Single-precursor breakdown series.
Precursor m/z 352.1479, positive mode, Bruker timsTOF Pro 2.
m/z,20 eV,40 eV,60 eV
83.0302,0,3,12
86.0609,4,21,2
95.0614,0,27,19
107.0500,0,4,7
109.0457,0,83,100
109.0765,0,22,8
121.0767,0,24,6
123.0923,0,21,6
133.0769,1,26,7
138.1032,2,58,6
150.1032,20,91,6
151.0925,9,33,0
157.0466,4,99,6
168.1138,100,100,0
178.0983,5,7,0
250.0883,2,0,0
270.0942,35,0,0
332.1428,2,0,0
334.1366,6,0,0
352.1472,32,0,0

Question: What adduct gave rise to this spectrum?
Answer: [M+H]+
Question: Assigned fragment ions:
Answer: 270.0942 C13H14F2NO3+, 157.0466 C8H7F2O+, 109.0765 C6H9N2+, 86.0609 C4H8NO+
Question: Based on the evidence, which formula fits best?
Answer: C17H19F2N3O3
Question: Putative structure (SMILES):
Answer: Cn1cc(C2OCCC2NC(=O)Cc2ccccc2OC(F)F)cn1
Question: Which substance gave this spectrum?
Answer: 2-[2-(difluoromethoxy)phenyl]-N-[(2R,3S)-2-(1-methyl-1H-pyrazol-4-yl)oxolan-3-yl]acetamide
